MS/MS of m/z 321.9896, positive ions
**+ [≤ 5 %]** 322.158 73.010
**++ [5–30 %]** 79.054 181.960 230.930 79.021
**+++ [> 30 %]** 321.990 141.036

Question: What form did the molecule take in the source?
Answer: [M+H]+
Question: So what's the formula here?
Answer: C14H12BrNOS
Question: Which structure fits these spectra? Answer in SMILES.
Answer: S=c1nc(-c2ccc(Br)cc2)oc2c1CCCC2
Question: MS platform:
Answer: Orbitrap ID-X
Question: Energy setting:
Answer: stepped or merged NCE 15/20/60
